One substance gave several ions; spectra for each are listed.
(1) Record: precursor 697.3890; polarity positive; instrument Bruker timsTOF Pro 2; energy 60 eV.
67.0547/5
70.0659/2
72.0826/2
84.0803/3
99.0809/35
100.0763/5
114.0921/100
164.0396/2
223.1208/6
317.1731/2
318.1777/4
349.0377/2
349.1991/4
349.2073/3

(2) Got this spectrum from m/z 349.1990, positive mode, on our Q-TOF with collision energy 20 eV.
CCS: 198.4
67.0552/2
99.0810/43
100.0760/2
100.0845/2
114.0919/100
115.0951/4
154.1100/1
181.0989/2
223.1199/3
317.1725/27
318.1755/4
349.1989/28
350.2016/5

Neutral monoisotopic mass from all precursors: 348.1909 from 697.3890 as [2M+H]+, 348.1917 from 349.1990 as [M+H]+.
FORMULA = C16H24N6O3
FRAGMENTS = from the [M+H]+ precursor, 317.1725 C15H21N6O2+; 114.0919 C6H12NO+; 99.0810 C6H11O+
SMILES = COC1(c2noc(-c3cn(CCN4CCOCC4)nn3)n2)CCCC1
